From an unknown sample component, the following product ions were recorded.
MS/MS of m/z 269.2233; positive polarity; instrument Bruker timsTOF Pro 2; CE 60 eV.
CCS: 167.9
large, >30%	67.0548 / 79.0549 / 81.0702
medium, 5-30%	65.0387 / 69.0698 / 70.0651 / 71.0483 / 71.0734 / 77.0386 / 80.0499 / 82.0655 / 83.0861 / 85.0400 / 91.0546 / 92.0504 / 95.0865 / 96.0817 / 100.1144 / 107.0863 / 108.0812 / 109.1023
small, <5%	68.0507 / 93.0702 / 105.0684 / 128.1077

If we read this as [M+H]+, the neutral should be 269.2233 - 1.0073 = 268.2160 Da.
My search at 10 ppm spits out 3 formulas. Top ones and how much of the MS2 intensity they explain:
C15H28N2O2 +3.5 ppm, 88%
C8H25FN8O +9.3 ppm, 1%
C10H26F2N6 -10.0 ppm, 1%
The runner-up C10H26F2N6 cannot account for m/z 128.1077, which C15H28N2O2 explains as C7H14NO+.
Fragment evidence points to C15H28N2O2; deviation +3.5 ppm, 3 rings plus double bonds.
Formulas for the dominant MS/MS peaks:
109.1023 C8H13+, loss of C7H16N2O2
91.0546 C7H7+, loss of C8H22N2O2
83.0861 C6H11+, loss of C9H18N2O2
81.0702 C6H9+, loss of C9H20N2O2
79.0549 C6H7+, loss of C9H22N2O2
77.0386 C6H5+, loss of C9H24N2O2
70.0651 C4H8N+, loss of C11H21NO2
67.0548 C5H7+, loss of C10H22N2O2
65.0387 C5H5+, loss of C10H24N2O2
Observed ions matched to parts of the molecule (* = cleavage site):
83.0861 *CC1(CC)CC1
81.0702 *CC1(CC)CC1
70.0651 *NCC1(*)CC1
67.0548 *C1(CC)CC1
Assigned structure CCC1(CNC(=O)NCC2CCOC2C(C)C)CC1; molecular formula C15H28N2O2.
